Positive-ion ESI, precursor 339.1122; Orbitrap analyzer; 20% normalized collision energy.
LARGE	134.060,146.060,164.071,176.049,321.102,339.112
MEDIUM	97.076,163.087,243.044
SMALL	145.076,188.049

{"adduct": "[M+H]+", "formula": "C14H18N4O4S", "smiles": "Cc1cnn(C)c1S(=O)(=O)NCC(Cc1ccccn1)C(=O)O"}
